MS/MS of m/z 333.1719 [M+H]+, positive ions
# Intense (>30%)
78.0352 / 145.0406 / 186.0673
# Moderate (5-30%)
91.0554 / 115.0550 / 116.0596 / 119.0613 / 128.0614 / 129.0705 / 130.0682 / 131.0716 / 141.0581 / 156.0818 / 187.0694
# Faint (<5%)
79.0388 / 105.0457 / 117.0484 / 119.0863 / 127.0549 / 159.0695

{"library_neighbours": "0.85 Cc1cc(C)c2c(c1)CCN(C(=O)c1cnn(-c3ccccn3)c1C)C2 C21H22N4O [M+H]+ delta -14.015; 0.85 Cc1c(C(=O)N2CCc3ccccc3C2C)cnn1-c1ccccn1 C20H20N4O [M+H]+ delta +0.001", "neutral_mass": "332.1637", "candidate_formulas": "C17H29FOS2 (+0.7 ppm), C20H20N4O (+2.7 ppm), C10H18F2N10O (+3.9 ppm), C12H24N6O3S (+4.7 ppm), C16H26ClFN2O2 (-6.2 ppm); 42 CHNOPSFCl formulas within 10 ppm", "formula": "C20H20N4O", "precursor_ion": "C20H21N4O+", "fragments": "186.0673 C10H8N3O+, 156.0818 C11H10N+, 145.0406 C8H5N2O+, 129.0705 C10H9+, 128.0614 C10H8+, 115.0550 C9H7+, 91.0554 C7H7+, 78.0352 C5H4N+", "groups": "amide; benzene ring; pyridine; pyrazole", "smiles": "Cc1cccc2c1CCN(C(=O)c1cnn(-c3ccccn3)c1C)C2", "instrument": "Bruker timsTOF Pro 2", "collision_energy": "60 eV", "ccs": "183.8"}
